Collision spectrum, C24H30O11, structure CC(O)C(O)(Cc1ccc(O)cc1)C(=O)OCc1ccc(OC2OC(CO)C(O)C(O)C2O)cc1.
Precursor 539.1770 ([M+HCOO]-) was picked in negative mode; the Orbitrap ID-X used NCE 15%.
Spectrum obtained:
(225.0761,100.0) [C11H13O5-],(387.1275,9.6)
(493.1694,14.2) [C24H29O11-]
